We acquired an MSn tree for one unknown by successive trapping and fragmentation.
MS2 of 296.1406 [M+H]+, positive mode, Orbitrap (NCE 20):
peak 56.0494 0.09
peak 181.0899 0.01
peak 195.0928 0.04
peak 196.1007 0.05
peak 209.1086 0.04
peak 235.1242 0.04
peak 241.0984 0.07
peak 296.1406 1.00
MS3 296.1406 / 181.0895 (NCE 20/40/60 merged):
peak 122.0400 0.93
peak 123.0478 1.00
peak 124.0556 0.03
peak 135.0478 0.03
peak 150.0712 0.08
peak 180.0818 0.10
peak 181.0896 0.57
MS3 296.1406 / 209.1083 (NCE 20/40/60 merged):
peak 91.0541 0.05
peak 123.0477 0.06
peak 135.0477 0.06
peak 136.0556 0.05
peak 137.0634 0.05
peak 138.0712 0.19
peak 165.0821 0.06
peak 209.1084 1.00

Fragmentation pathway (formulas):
C14H19FN3O3+, minus C4H7N2O2 gives C10H12FNO+
C14H19FN3O3+, minus C3H5NO2 gives C11H14FN2O+
Formula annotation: C14H18FN3O3
Can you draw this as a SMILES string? c1(F)cc(N2CC(CN)OC2=O)ccc1N1CCOCC1
